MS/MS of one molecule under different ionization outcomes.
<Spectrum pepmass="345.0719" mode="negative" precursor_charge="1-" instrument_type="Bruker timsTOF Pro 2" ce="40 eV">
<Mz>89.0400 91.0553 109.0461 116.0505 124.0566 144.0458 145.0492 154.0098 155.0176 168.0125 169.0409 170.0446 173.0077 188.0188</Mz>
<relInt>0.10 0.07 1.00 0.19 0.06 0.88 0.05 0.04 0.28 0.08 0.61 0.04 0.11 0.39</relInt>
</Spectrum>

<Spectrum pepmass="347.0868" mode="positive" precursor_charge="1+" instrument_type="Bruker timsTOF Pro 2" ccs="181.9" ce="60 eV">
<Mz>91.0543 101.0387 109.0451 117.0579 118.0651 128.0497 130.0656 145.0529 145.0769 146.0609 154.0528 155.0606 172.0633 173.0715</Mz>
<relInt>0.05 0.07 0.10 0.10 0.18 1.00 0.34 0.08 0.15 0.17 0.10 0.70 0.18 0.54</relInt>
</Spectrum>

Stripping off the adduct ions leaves 346.0792 from 345.0719 as [M-H]-; 346.0795 from 347.0868 as [M+H]+.
{"formula": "C17H15FN2O3S", "fragments": "from the [M-H]- precursor, 188.0188 C7H7FNO2S-, 155.0176 C7H7O2S-, 144.0458 C9H6NO-, 116.0505 C8H6N-, 109.0461 C7H6F-", "smiles": "Cc1ccc(F)c(S(=O)(=O)NCc2cc(=O)[nH]c3ccccc23)c1"}
